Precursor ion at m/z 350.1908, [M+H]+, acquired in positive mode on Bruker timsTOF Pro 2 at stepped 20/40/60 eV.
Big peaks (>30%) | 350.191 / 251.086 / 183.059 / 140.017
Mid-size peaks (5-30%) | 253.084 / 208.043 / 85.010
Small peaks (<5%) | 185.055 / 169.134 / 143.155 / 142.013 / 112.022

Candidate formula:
C18H27N3O2S
Precursor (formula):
C18H28N3O2S+
Annotated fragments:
251.086 C12H15N2O2S+; 183.059 C8H11N2OS+; 140.017 C6H6NOS+
Translate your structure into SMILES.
O=C(Nc1cc(C)c(C(=O)NCCN(C(C)C)C2CC2)s1)C1CC1
